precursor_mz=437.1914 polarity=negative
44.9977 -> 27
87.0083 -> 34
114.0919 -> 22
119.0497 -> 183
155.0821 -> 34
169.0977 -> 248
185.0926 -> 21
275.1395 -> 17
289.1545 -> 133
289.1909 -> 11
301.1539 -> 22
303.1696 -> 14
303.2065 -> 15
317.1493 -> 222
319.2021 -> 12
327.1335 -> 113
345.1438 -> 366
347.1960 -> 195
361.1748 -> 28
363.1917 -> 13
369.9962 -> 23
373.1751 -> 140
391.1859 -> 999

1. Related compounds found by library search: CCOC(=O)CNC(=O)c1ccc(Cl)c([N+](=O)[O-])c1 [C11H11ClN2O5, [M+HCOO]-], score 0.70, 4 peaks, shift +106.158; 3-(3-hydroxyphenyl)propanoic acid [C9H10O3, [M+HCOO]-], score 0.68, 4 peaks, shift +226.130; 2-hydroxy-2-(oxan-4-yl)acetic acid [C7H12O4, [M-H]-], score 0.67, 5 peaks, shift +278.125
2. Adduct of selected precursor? [M+HCOO]-
3. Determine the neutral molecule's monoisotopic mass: 392.1947
4. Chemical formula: C20H28N2O6
5. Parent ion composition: C21H29N2O8-
6. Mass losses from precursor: CH2O2 (formic acid from the adduct) to 391.1859
7. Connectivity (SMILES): c1cc(O)ccc1CCNC(=O)C(CC(C)C)NC(=O)C1OC1C(=O)OCC
8. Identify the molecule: JPM-OEt
9. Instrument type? Orbitrap ID-X
10. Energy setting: NCE 20%
